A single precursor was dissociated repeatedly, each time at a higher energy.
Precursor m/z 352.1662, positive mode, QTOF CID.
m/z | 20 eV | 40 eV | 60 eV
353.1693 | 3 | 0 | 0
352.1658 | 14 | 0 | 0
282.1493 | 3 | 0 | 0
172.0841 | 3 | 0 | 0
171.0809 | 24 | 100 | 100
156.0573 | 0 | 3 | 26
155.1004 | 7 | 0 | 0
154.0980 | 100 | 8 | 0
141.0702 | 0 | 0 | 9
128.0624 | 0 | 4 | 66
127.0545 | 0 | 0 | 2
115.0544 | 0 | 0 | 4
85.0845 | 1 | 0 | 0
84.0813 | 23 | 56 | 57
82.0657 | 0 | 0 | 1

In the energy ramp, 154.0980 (C7H12N3O+) starts as the base peak and 171.0809 (C12H11O+) ends as it.
Question: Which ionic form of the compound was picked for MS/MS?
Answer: [M+H]+
Question: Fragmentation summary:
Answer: 171.0809 C12H11O+; 154.0980 C7H12N3O+; 128.0624 C10H8+; 84.0813 C5H10N+
Question: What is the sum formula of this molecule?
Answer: C20H21N3O3
Question: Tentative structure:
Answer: COc1ccc2cccc(CC(=O)N3CCCCC3c3ncon3)c2c1
Question: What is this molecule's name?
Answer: 2-(7-methoxynaphthalen-1-yl)-1-[2-(1,2,4-oxadiazol-3-yl)piperidin-1-yl]ethan-1-one
